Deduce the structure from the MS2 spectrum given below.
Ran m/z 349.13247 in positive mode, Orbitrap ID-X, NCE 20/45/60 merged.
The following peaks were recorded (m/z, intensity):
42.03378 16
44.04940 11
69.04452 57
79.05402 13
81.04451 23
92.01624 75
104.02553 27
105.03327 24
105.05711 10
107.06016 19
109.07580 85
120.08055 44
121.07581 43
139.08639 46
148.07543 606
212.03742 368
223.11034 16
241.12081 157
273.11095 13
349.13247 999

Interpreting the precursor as [M+H]+ gives M = 349.13247 - 1.0073, i.e. 348.1252 Da.
My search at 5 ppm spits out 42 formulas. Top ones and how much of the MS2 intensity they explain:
C16H20N4O3S -1.2 ppm, 100%
C10H21N8O2PS +1.8 ppm, 77%
C14H14F2N8O -1.9 ppm, 95%
C8H22ClFN8O2S -2.0 ppm, 81%
C13H21FN4O4S -4.5 ppm, 100%
Result: C16H20N4O3S (-1.2 ppm, RDBE 9). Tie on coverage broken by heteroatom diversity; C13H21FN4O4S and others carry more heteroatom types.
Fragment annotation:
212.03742 C9H10NO3S+, loss of C7H11N3
148.07543 C9H10NO+, loss of C7H11N3O2S
121.07581 C7H9N2+, loss of C9H12N2O3S
120.08055 C8H10N+, loss of C8H11N3O3S
109.07580 C6H9N2+, loss of C10H12N2O3S
92.01624 C2H6NOS+, loss of C14H15N3O2
69.04452 C3H5N2+, loss of C13H16N2O3S
Likely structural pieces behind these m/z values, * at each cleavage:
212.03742 *C(=O)c1ccc(S(=O)(=O)N(C)C)cc1
121.07581 *CC(C*)Cn1ccnc1
69.04452 *n1ccnc1
The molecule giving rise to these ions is CN(C)S(=O)(=O)c1ccc(C(=O)N2CC(Cn3ccnc3)C2)cc1 (C16H20N4O3S).
